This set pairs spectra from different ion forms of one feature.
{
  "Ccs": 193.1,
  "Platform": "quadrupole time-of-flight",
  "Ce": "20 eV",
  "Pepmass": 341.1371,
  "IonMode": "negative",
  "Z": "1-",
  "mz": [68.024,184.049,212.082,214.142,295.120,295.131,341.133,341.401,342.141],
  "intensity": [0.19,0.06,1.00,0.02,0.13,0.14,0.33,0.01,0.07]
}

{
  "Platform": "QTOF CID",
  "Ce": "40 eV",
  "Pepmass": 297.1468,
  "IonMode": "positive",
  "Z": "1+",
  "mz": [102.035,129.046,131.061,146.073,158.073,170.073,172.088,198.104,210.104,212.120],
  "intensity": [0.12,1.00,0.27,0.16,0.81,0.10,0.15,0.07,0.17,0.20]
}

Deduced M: 296.1389 from 341.1371 as [M+HCOO]-, 296.1395 from 297.1468 as [M+H]+.
Chemical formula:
C15H16N6O
Annotated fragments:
from the [M+H]+ precursor, 212.120 C13H14N3+; 210.104 C13H12N3+; 158.073 C9H8N3+; 131.061 C8H7N2+; 129.046 C8H5N2+
Q: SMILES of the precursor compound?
OC1(Cn2ccnn2)CCN(c2cnc3ccccc3n2)C1
